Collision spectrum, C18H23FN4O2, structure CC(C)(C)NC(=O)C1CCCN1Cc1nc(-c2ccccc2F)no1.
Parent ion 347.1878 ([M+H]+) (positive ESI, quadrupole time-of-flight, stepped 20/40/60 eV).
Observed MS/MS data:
70.065=37.8
82.065=7.4
86.097=13.5
97.077=5.0
127.087=28.1
149.052=9.1
162.072=4.5
183.150=100.0
189.082=2.2
218.109=4.4
246.105=19.8
347.189=15.2
